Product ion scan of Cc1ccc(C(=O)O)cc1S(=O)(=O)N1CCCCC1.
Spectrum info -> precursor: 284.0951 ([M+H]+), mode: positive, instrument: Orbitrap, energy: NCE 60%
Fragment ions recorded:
mz	rel. int.	label
56.049	0.07	C3H6N+
65.038	0.14	C5H5+
70.065	0.07	C4H8N+
79.054	0.04	C6H7+
84.080	1.00	C5H10N+
85.088	0.07	C5H11N+
107.049	0.11	C7H7O+
